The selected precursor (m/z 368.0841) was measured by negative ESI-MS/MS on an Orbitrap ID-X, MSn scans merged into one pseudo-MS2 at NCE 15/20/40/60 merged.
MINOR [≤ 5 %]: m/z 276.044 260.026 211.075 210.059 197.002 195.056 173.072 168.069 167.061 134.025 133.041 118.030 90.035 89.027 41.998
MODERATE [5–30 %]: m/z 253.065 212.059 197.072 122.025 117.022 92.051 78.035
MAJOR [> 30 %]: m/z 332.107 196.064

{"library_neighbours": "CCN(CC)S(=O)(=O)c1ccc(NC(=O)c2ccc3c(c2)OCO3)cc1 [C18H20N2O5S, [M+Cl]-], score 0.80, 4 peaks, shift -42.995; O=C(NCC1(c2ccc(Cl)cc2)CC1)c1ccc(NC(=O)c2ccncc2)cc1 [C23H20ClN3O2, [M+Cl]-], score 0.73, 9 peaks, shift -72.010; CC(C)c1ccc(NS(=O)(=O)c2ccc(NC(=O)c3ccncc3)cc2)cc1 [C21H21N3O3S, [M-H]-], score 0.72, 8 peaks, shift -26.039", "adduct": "[M+Cl]-", "neutral_mass": "333.1147", "candidate_formulas": "C16H19N3O3S (0.0 ppm), C14H21F2N3S2 (+0.6 ppm), C14H21FNO5P (+1.7 ppm), C16H17ClFN5 (-2.9 ppm), C10H20N7O2PS (+3.1 ppm); 34 CHNOPSFCl formulas within 5 ppm", "formula": "C16H19N3O3S", "diagnostic_ions": "41.998 = cyanate", "groups": "amide; sulfonamide; benzene ring; pyridine", "smiles": "CC(C)(C)NS(=O)(=O)c1ccc(NC(=O)c2ccncc2)cc1", "name": "N-[4-(tert-butylsulfamoyl)phenyl]pyridine-4-carboxamide"}
